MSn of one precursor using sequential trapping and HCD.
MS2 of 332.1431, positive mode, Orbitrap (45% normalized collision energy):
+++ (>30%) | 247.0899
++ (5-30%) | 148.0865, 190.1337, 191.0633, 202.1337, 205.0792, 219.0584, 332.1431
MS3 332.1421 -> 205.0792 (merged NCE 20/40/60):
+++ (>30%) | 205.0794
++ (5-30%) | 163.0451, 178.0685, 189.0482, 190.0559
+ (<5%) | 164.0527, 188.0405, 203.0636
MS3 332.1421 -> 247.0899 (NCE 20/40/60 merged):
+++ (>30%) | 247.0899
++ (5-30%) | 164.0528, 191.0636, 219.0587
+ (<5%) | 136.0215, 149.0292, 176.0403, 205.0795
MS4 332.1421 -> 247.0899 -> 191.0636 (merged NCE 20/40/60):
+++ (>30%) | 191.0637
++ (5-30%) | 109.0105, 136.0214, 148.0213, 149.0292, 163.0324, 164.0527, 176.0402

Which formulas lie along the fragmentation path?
C17H22N3O2S+ -(C6H9NO2)-> C11H13N2S+
1. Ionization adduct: [M+H]+
2. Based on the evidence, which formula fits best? C17H21N3O2S
3. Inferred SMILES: Cc1nc(C)c(C(=O)NC2CCC(Oc3ccccn3)CC2)s1
